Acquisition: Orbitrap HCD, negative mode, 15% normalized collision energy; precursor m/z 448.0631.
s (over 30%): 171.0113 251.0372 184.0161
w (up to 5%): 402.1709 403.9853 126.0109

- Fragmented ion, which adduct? [M-H]-
- State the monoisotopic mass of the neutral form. 449.0700
- what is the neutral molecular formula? C21H20ClNO6S
- Can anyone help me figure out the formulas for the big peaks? 171.0113 C7H7O3S-
- Structural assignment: COc1ccc(S(=O)(=O)C(CNC(=O)COc2ccc(Cl)cc2)c2ccco2)cc1
